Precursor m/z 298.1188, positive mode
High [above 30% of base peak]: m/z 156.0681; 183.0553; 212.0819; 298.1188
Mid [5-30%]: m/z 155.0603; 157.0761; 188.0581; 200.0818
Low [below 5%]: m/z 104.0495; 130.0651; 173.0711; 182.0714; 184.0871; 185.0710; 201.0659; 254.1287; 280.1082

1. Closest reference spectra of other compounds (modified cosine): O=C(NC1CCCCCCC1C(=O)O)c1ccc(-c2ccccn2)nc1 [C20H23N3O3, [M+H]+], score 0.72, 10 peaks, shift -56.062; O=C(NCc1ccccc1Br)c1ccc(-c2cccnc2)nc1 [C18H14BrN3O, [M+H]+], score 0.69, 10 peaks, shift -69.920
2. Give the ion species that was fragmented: [M+H]+
3. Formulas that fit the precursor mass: C16H15N3O3 (+0.6 ppm), C10H21Cl2N5O (-2.7 ppm), C13H16FN3O4 (-3.2 ppm), C11H15F4N3O2 (+5.0 ppm); 17 CHNOPSFCl formulas within 5 ppm
4. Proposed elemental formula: C16H15N3O3
5. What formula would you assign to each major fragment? 212.0819 C12H10N3O+, 200.0818 C11H10N3O+, 183.0553 C11H7N2O+, 156.0681 C10H8N2+, 155.0603 C10H7N2+
6. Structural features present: carboxylic acid, amide, pyridine
7. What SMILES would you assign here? O=C(NCC1(C(=O)O)CC1)c1ccc(-c2ccccn2)nc1
8. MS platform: Orbitrap ID-X
9. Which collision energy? merged NCE 20/45/60
